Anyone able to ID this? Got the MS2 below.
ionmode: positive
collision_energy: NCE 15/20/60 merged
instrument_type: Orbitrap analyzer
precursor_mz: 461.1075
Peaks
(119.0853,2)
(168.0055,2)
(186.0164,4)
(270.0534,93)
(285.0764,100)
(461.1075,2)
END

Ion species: [M+H]+. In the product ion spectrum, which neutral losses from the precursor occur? C6H8O6 (an anhydro-hexuronic acid) to 285.0764. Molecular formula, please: C22H20O11. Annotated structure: C(=O)(O)C1OC(Oc2cc3oc(-c4ccccc4)cc(=O)c3c(O)c2OC)C(O)C(O)C1O. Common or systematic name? oroxylin A glucuronide. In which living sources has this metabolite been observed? Scutellaria baicalensis, Scutellaria lateriflora, Scutellaria squarrosa and others.
